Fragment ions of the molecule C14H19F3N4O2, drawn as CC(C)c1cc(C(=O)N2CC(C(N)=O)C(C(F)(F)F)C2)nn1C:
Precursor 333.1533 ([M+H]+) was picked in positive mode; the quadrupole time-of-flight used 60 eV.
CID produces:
81.0451:4[C4H5N2+] 93.0452:3[C5H5N2+] 107.0607:4[C6H7N2+] 108.0686:25[C6H8N2+] 136.0638:29 151.0871:100[C8H11N2O+]
CCS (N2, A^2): 173.5
